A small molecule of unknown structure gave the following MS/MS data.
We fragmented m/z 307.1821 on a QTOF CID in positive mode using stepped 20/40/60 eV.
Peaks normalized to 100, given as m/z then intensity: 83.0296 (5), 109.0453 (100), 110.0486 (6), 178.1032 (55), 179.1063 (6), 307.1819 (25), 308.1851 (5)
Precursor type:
[M+H]+
What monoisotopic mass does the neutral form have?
306.1744
Elemental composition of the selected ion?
C17H24FN2O2+
Give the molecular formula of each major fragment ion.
178.1032 C11H13FN+; 109.0453 C7H6F+
What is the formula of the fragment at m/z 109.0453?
C7H6F+
Loss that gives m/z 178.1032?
C6H11NO2
Marker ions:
109.0453 = fluorobenzyl
Molecular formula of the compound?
C17H23FN2O2
double_bond_equivalents:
7
List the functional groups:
amide; tertiary amine; benzene ring; pyrrolidine; aryl fluoride
Structure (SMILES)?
O=C(NCC1CCCO1)C1CCCN1Cc1ccc(F)cc1
Identified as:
1-[(4-fluorophenyl)methyl]-N-[(oxolan-2-yl)methyl]pyrrolidine-2-carboxamide
